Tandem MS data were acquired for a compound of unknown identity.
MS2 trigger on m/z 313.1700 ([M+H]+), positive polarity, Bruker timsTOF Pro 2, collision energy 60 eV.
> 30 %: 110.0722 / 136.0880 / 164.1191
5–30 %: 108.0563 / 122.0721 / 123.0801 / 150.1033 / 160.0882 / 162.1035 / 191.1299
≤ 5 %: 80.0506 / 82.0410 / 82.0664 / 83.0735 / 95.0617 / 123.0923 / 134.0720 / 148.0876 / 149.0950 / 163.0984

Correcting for [M+H]+, the parent compound comes out at 313.1700 - 1.0073 = 312.1627 Da.
Mass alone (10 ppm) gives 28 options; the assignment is C14H24N4O2S, error +2.3 ppm, RDBE 5.
With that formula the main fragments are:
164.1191 C9H14N3+, loss of C5H11NO2S
162.1035 C9H12N3+, loss of C5H13NO2S
150.1033 C8H12N3+, loss of C6H13NO2S
136.0880 C7H10N3+, loss of C7H15NO2S
110.0722 C5H8N3+, loss of C9H17NO2S
Substructure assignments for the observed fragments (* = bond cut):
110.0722 *c1nnc2n1CCC2
It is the C14H24N4O2S compound drawn as CC(C)CS(=O)(=O)N1CCCC(c2nnc3n2CCC3)C1.
